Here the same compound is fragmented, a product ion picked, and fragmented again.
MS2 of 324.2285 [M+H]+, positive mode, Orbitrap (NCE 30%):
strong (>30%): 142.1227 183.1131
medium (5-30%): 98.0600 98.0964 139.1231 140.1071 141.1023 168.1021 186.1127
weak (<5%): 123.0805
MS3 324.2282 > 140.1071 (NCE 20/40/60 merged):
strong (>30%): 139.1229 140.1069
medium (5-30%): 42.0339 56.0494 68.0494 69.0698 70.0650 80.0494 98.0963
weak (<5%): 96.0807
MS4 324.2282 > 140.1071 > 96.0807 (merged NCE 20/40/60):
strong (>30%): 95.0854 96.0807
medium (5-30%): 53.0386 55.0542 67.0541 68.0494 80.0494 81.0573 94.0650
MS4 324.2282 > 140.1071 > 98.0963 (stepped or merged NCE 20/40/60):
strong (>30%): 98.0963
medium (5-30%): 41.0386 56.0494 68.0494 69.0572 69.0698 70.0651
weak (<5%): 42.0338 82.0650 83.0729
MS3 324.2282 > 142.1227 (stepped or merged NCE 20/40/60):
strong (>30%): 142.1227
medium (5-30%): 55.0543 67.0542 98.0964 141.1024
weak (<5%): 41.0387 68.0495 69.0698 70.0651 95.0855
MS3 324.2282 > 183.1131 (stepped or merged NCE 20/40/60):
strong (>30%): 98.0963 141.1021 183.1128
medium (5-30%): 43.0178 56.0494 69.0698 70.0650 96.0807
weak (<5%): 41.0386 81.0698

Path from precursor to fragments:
C17H30N3O3+ -(C9H16N2O2)-> C8H14NO+ -(C2H4O)-> C6H10N+
C17H30N3O3+ -(C9H16N2O2)-> C8H14NO+ -(C2H2O)-> C6H12N+
C17H30N3O3+ -(C9H14N2O2)-> C8H16NO+
C17H30N3O3+ -(C8H15NO)-> C9H15N2O2+
- Formula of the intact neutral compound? C17H29N3O3
- Assigned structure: CC(=O)N1CCC(NC(=O)N2CCC(C3CCOC3)C2)C(C)C1
